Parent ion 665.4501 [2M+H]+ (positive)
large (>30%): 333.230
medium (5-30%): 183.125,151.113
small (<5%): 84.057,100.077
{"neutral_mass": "332.2212", "formula": "C18H28N4O2", "groups": "amide; methoxy; pyrrolidine", "smiles": "COC1CC(c2nncn2C)N(C(=O)C=C2CCC(C)(C)CC2)C1", "instrument": "Bruker timsTOF Pro 2", "collision_energy": "stepped 20/40/60 eV", "ccs": "263.6"}
